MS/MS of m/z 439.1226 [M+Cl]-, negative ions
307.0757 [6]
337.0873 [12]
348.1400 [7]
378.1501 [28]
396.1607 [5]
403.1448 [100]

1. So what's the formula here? C24H21FN2O3
2. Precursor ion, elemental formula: C24H21ClFN2O3-
3. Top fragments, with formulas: 403.1448 C24H20FN2O3-; 378.1501 C23H21FNO3-; 348.1400 C22H19FNO2-
4. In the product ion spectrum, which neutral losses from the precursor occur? ClH (hydrogen chloride) to 403.1448
5. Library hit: ONO-AE3-208
6. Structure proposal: CC(C(=O)Nc1cc(C#N)ccc1CCCC(=O)O)c1ccc(F)c2ccccc12
7. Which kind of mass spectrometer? Orbitrap ID-X
8. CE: NCE 20%
